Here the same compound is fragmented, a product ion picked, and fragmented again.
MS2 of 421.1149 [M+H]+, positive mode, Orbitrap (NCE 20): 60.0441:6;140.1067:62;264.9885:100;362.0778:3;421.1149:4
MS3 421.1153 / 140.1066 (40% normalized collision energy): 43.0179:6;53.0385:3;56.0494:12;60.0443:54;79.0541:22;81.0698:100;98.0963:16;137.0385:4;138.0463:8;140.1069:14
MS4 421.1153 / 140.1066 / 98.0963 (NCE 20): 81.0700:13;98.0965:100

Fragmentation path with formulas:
C21H23ClFN2O2S+, minus C13H9ClFNOS gives C8H14NO+, minus C2H2O gives C6H12N+
Formula: C21H22ClFN2O2S
Which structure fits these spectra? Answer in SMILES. CC(=O)NC1CCC(NC(=O)c2c(F)cccc2Sc2ccc(Cl)cc2)CC1
